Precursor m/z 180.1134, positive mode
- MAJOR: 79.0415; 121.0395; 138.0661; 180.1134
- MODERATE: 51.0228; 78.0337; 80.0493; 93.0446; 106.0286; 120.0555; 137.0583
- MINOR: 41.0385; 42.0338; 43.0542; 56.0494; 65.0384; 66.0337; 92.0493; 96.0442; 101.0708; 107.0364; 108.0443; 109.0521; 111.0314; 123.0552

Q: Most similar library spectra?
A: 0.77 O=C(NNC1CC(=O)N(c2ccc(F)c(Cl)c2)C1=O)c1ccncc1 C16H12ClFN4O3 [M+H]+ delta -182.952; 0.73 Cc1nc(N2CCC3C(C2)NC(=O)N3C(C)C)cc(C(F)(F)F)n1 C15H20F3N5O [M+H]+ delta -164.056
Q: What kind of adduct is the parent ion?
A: [M+H]+
Q: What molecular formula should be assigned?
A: C9H13N3O
Q: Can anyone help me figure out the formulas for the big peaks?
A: 138.0661 C6H8N3O+; 137.0583 C6H7N3O+; 121.0395 C6H5N2O+; 79.0415 C5H5N+; 78.0337 C5H4N+
Q: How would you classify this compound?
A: Pyridines and derivatives / Pyridinecarboxylic acids and derivatives
Q: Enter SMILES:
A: CC(C)NNC(=O)c1ccncc1
Q: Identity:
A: iproniazid
Q: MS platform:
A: Orbitrap ID-X
Q: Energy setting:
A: merged NCE 20/30/60
